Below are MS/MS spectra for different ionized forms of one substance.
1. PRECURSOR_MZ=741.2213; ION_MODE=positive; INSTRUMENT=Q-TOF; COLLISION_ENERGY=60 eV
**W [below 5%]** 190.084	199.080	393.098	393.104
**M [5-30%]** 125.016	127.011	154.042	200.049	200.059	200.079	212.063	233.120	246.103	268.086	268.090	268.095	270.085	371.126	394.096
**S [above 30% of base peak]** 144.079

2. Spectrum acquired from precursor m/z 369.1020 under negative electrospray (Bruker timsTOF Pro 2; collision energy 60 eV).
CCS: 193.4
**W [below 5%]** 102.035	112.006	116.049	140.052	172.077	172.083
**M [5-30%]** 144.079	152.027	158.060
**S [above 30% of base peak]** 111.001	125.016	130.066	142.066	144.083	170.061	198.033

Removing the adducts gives 370.1070 from 741.2213 as [2M+H]+; 370.1093 from 369.1020 as [M-H]-.
Q: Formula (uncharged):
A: C20H19ClN2O3
Q: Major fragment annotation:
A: from the [M-H]- precursor, 198.033 C9H9ClNO2-; 170.061 C11H8NO-; 142.066 C10H8N-; 125.016 C7H6Cl-; 111.001 C6H4Cl-
Q: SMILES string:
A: Cc1cccc2[nH]cc(CC(=O)N(CC(=O)O)Cc3ccc(Cl)cc3)c12
